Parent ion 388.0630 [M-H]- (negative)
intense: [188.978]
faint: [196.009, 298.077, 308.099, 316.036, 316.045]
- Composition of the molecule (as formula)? C16H20ClNO6S
- Moieties: carboxylic acid, amide, sulfone, benzene ring, aryl chloride
- Which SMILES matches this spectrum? C1CC(N(CCC(=O)O)C(=O)c2cc(S(C)(=O)=O)ccc2Cl)CCO1
- MS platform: Bruker timsTOF Pro 2
- Energy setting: 40 eV
- CCS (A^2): 184.2
